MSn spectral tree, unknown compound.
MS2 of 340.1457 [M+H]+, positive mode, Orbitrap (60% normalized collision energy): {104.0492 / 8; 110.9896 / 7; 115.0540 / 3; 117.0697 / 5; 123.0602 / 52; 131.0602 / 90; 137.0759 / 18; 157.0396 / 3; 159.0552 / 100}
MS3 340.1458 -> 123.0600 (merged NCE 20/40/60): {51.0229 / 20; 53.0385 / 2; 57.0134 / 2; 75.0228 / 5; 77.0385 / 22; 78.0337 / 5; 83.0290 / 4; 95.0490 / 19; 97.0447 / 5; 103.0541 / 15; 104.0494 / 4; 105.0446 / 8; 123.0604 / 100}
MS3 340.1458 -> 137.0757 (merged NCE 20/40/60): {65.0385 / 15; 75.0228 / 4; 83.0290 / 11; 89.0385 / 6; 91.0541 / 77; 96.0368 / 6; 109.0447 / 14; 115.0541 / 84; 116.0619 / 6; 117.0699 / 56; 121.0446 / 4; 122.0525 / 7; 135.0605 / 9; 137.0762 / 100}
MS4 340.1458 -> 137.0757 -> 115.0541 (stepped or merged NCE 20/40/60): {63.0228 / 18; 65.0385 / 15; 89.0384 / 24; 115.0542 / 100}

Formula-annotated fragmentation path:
C19H19FN3O2+ -(C11H11N3O2)-> C8H8F+
C19H19FN3O2+ -(C10H9N3O2)-> C9H10F+ -(FH3)-> C9H7+
- Which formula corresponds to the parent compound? C19H18FN3O2
- SMILES: Cc1cc(CCC(=O)NCc2nccnc2-c2ccoc2)ccc1F
